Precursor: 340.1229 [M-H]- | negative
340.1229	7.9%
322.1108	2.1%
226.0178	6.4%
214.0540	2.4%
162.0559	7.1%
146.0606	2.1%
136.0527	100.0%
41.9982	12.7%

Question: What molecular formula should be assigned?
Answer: C16H23NO5S
Question: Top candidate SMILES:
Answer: COc1ccc(S(=O)(=O)NC(=O)C2CCCOCC2)c(C)c1C
Question: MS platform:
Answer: Orbitrap ID-X
Question: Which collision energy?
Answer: NCE 45
